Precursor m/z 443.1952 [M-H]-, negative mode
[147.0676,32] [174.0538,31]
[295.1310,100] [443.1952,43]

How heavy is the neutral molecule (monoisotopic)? 444.2022
Formulas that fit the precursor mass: C12H29FN10O5S (-0.5 ppm), C23H24N8O2 (+0.6 ppm), C23H32F3O3P (-3.7 ppm); 79 CHNOPSFCl formulas within 5 ppm
Which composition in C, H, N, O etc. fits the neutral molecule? C23H24N8O2
Which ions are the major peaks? 295.1310 C15H15N6O-; 147.0676 C7H7N4-
Connectivity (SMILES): O=C(Nc1ccc2[nH]nc(NC(=O)C3CCn4ccnc4C3)c2c1)C1CCn2ccnc2C1
Instrument: Orbitrap ID-X, MSn scans merged into one pseudo-MS2
Energy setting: NCE 20/40/45/60 merged
